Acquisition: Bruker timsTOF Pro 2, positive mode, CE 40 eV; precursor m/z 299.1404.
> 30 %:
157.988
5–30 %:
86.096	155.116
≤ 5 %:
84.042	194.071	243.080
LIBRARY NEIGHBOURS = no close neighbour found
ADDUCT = [M+Na]+
FORMULA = C12H24N2O3S
PRECURSOR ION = C12H24N2NaO3S+
GROUPS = sulfone; urea
SMILES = CCN(C(=O)NCCS(=O)(=O)C(C)(C)C)C1CC1
